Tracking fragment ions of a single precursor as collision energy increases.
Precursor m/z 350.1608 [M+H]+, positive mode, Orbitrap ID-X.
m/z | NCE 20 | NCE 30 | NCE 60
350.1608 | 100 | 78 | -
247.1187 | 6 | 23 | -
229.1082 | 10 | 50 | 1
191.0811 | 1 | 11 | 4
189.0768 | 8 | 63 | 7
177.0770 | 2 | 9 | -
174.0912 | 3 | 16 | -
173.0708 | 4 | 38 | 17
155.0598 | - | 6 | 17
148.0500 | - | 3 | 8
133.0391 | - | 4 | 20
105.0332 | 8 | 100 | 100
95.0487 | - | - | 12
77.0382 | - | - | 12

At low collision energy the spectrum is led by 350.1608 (C19H20N5O2+); at high energy, 105.0332 (C7H5O+) takes over.
{"fragments": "229.1082 C12H13N4O+, 189.0768 C9H9N4O+, 174.0912 C11H12NO+, 173.0708 C10H9N2O+, 155.0598 C10H7N2+, 105.0332 C7H5O+, 77.0382 C6H5+", "formula": "C19H19N5O2", "smiles": "Cc1noc(-c2cccnc2N2CCC(NC(=O)c3ccccc3)C2)n1"}
